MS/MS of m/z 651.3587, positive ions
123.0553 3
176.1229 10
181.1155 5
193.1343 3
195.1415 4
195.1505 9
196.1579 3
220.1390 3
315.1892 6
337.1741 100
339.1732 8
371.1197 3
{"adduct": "[2M+Na]+", "neutral_mass": "314.1855", "formula": "C16H22N6O", "precursor_ion": "C32H44N12NaO2+", "fragments": "337.1741 C16H22N6NaO+, 123.0553 C6H7N2O+", "smiles": "Cc1nn(C)cc1C(=O)N1CCCC1c1ccc(N(C)C)nn1", "instrument": "Bruker timsTOF Pro 2", "collision_energy": "60 eV", "ccs": "253.3"}
